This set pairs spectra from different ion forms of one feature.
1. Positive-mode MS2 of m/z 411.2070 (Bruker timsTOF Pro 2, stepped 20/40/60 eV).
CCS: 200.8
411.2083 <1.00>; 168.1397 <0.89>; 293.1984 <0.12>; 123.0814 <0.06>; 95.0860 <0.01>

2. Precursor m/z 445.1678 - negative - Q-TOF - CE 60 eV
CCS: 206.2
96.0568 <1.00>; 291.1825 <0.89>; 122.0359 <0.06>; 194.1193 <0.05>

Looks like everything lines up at 410.1997 from 411.2070 as [M+H]+, 410.1984 from 445.1678 as [M+Cl]- neutral.
Formula	C19H30N4O4S
Fragments	from the [M+H]+ precursor, 293.1984 C15H25N4O2+, 168.1397 C10H18NO+, 123.0814 C8H11O+
Smiles	Cc1cc(NC(=O)CN2CCCC3(CCOCC3)C2)n(C2CCS(=O)(=O)C2)n1
